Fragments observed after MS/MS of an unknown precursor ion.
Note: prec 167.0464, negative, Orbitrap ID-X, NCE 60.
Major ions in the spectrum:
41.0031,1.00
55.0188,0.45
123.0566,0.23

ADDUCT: [M-H]-
NEUTRAL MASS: 168.0535
PRECURSOR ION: C7H7N2O3-
FRAGMENTS: 123.0566 C6H7N2O-
NEUTRAL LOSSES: CO2 (carbon dioxide) to 123.0566
FORMULA: C7H8N2O3
NAME: 5,6-dimethyl-3-oxo-2,3-dihydropyridazine-4-carboxylic acid
SMILES: Cc1n[nH]c(=O)c(C(=O)O)c1C
